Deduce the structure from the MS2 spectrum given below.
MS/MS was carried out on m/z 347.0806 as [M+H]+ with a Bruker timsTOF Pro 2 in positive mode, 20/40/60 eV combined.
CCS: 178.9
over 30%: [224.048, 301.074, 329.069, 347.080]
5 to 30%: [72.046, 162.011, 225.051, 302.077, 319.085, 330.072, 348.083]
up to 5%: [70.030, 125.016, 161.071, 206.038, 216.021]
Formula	C17H15ClN2O4
Smiles	O=C(O)c1ccc(C(=O)N2CCOC(c3ccc(Cl)cc3)C2)cn1
